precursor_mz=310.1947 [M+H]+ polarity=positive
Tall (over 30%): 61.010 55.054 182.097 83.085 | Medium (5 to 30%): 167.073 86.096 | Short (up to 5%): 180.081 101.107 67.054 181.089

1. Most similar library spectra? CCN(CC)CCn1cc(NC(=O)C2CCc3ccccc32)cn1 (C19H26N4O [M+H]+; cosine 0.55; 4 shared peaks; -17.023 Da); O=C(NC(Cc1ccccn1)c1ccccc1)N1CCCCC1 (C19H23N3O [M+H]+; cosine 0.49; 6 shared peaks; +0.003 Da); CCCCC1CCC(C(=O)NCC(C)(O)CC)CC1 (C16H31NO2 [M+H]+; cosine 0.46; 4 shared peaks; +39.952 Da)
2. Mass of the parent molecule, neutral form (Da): 309.1875
3. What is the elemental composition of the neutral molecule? C16H27N3OS
4. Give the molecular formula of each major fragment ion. 86.096 C5H12N+; 83.085 C6H11+; 61.010 C2H5S+; 55.054 C4H7+
5. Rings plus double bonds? 5
6. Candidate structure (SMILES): Cc1nc(C2(NCCSC3CCCCC3)CCCC2)no1
7. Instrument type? Orbitrap ID-X
8. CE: 60% (normalized)
